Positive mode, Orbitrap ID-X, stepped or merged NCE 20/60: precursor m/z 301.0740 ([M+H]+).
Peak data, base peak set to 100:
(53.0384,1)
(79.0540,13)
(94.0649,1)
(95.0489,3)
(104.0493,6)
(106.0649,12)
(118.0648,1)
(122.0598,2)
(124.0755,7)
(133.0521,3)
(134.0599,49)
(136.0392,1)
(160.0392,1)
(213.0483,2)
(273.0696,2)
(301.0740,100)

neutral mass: 300.0666
precursor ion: C16H14ClN2O2+
fragments: 134.0599 C8H8NO+; 106.0649 C7H8N+; 104.0493 C7H6N+
formula: C16H13ClN2O2
rdbe: 11
groups: amide, benzene ring, pyridine, furan, aryl chloride
smiles: Cc1ccc2oc(C(=O)Nc3cccc(Cl)c3C)cc2n1
